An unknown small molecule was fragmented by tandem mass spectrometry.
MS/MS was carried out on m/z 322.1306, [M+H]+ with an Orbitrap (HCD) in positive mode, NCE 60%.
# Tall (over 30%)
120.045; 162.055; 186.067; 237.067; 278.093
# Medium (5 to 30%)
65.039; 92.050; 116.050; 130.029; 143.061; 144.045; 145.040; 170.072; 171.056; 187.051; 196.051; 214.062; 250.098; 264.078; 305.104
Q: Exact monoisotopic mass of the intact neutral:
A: 321.1226
Q: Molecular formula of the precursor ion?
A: C17H16N5O2+
Q: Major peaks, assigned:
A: 305.104 C17H13N4O2+; 186.067 C10H8N3O+; 171.056 C10H7N2O+; 170.072 C10H8N3+; 120.045 C7H6NO+
Q: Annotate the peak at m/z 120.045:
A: C7H6NO+
Q: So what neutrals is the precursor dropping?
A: H3N (ammonia) to 305.104
Q: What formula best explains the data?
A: C17H15N5O2
Q: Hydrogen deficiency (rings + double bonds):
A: 13
Q: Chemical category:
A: Benzenoids > Benzene and substituted derivatives > Benzoic acids and derivatives
Q: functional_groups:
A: amide; phenol; aniline nitrogen; benzene ring; pyrimidine
Q: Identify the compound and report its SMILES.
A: NC(=O)c1ccccc1Nc1ccnc(Nc2cccc(O)c2)n1
